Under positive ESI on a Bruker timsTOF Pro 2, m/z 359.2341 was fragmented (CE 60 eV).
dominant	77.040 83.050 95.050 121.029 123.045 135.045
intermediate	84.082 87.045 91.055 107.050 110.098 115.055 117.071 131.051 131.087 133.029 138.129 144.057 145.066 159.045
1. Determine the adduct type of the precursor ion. [M+H]+
2. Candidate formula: C21H30N2O3
3. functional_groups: amide, tertiary amine, benzene ring, piperidine
4. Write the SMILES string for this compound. O=C(NC1CCN(CC2CC2)CC1)c1ccccc1OCC1CCCO1
